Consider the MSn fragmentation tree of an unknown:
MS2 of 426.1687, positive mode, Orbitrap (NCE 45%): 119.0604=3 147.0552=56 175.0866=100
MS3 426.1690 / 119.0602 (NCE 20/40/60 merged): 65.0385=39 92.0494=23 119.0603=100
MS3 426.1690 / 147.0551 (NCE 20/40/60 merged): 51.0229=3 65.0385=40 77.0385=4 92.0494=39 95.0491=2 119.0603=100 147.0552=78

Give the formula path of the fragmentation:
C22H25ClN5O2+, minus C15H18ClN3O2 gives C7H7N2+
C22H25ClN5O2+, minus C14H18ClN3O gives C8H7N2O+
Q: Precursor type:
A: [M+H]+
Q: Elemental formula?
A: C22H24ClN5O2
Q: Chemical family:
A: Benzimidazoles
Q: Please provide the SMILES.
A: [nH]1c(=O)n(C2CCN(CCCn3c(=O)[nH]c4ccccc43)CC2)c2ccc(Cl)cc12
Q: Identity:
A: domperidone
